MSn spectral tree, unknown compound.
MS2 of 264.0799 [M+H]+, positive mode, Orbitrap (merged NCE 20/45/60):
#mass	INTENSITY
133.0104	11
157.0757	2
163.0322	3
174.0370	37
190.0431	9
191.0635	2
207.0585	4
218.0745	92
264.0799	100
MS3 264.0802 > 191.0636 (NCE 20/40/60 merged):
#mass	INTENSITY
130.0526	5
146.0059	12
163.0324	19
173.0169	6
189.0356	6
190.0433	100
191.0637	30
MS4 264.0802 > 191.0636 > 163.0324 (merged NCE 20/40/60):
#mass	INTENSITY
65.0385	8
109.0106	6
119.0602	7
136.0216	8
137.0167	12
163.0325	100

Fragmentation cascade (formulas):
C12H14N3O2S+ -(C2H3NO2)-> C10H11N2S+ -(C2H4)-> C8H7N2S+
Empirical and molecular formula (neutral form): C12H13N3O2S. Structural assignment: O=C(O)CNc1ncnc2sc3c(c12)CCCC3.
